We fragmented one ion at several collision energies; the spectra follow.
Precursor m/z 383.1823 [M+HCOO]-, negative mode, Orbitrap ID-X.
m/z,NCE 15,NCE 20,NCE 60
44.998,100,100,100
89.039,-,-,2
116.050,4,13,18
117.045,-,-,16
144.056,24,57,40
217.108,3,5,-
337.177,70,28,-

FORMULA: C18H22N6O
SMILES: c1(C)c(C(=O)NCCn2cc(-c3ccccc3)nn2)cnn1C(C)C
